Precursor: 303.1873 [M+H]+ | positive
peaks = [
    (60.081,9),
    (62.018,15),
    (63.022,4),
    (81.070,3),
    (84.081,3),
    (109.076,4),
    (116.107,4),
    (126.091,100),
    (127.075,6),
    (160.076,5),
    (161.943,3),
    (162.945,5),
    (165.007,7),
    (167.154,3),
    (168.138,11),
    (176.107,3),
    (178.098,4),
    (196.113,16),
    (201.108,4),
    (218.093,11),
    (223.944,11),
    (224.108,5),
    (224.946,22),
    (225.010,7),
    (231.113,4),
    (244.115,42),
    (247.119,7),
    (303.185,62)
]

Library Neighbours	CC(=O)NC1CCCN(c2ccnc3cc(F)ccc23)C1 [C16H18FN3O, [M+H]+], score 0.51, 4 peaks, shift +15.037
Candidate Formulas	C10H25ClF2N6 (+1.0 ppm), C15H24F2N2O2 (-1.9 ppm), C18H23FN2O (+1.9 ppm), C17H28ClFO (-4.1 ppm); 9 CHNOPSFCl formulas within 5 ppm
Formula	C15H24F2N2O2
Fragments	244.115 C12H16F2NO2+, 196.113 C11H15FNO+, 126.091 C7H12NO+
Smiles	CC(C)NC(=O)C1CCCC(NC(=O)C2C(C)C2(F)F)C1
Instrument	Orbitrap ID-X
Collision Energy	NCE 20%
